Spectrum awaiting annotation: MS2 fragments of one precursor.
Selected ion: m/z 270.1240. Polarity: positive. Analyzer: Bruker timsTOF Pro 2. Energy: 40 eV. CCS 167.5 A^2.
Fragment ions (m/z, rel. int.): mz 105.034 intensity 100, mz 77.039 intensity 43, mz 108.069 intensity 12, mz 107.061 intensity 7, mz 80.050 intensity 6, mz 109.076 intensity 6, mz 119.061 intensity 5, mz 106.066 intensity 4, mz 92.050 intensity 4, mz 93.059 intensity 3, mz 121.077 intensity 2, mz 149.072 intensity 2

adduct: [M+H]+
neutral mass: 269.1164
precursor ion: C15H16N3O2+
fragments: 119.061 C7H7N2+; 109.076 C6H9N2+; 108.069 C6H8N2+; 107.061 C6H7N2+; 106.066 C7H8N+; 105.034 C7H5O+; 80.050 C5H6N+; 77.039 C6H5+
diagnostic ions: 105.034 = benzoyl, 77.039 = phenyl
formula: C15H15N3O2
groups: amide; benzene ring; pyridine
smiles: O=C(CNC(=O)c1ccccc1)NCc1ccncc1
